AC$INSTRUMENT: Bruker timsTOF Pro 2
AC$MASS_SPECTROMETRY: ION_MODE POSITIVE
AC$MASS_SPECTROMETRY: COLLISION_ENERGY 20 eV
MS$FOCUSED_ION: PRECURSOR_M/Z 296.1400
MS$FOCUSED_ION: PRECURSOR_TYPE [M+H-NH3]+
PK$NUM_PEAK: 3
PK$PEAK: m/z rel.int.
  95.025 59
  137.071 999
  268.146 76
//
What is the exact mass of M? 312.1586
Characteristic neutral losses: CO (carbon monoxide) to 268.146
Candidate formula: C17H20N4O2
In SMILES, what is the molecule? C1c2ccccc2CC(C(N)=O)N1C(=O)c1cnn(C(C)C)c1
